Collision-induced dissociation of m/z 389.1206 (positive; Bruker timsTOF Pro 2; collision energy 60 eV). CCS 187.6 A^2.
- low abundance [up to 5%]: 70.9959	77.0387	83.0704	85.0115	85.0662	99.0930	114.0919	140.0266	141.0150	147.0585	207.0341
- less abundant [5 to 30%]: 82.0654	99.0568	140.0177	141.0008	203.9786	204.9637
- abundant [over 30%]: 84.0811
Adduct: [M+H]+
Neutral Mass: 388.1127
Precursor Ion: C16H25N2O5S2+
Fragments: 204.9637 C6H5O4S2+; 203.9786 C6H6NO3S2+; 141.0008 C6H5O2S+; 84.0811 C5H10N+; 82.0654 C5H8N+
Diagnostic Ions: 84.0811 = tetrahydropyridinium (piperidine type)
Formula: C16H24N2O5S2
Rdbe: 6
Groups: carboxylic acid, amide, sulfonamide, piperidine, thiophene
Smiles: Cc1csc(C(=O)O)c1S(=O)(=O)NC1CCN(C(=O)C(C)(C)C)CC1
